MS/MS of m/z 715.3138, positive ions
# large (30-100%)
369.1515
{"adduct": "[2M+Na]+", "formula": "C15H21F3N4O2", "instrument": "Bruker timsTOF Pro 2", "collision_energy": "stepped 20/40/60 eV", "ccs": "252.5"}
